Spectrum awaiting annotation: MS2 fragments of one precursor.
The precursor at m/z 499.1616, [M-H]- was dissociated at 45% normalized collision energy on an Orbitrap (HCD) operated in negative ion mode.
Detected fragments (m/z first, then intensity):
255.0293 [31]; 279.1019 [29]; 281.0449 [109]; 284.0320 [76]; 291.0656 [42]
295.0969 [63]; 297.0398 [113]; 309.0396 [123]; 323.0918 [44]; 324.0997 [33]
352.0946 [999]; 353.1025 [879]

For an [M-H]- ion, the uncharged species has mass 499.1616 + 1.0073 = 500.1689 Da.
Only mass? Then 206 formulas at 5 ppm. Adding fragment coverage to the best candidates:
C21H25FN10S2 -0.1 ppm, 93%
C23H28F4N4S2 -0.6 ppm, 95%
C25H26F2N4O3S -1.0 ppm, 100%
C26H28O10 +1.3 ppm, 100%
Candidate C26H28O10 preferred (+1.3 ppm, RDBE 13); candidates such as C25H26F2N4O3S achieve the same coverage only with more heteroatom kinds.
Fragment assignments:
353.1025 C20H17O6-, loss of an anhydro-deoxyhexose (C6H10O4)
352.0946 C20H16O6-, loss of C6H11O4
309.0396 C17H9O6-, loss of C9H18O4
297.0398 C16H9O6-, loss of C10H18O4
281.0449 C16H9O5-, loss of C10H18O5
Possible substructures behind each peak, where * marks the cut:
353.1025 *Oc1c(-c2ccc(O)cc2)oc2c(CC=C(C)C)c(O)cc(O)c2c1=O
352.0946 *Oc1c(-c2ccc(O)cc2)oc2c(CC=C(C)C)c(O)cc(O)c2c1=O
297.0398 *Cc1c(O)cc(O)c2c(=O)c(O*)c(-c3ccc(O)cc3)oc12
281.0449 *Cc1c(O)cc(O)c2c(=O)c(*)c(-c3ccc(O)cc3)oc12
Structure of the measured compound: Baohuoside II, C26H28O10, CC(C)=CCc1c(O)cc(O)c2c(=O)c(OC3OC(C)C(O)C(O)C3O)c(-c3ccc(O)cc3)oc12.
Biosynthetic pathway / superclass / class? Shikimates and Phenylpropanoids / Flavonoids
Taxonomic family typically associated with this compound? Berberidaceae
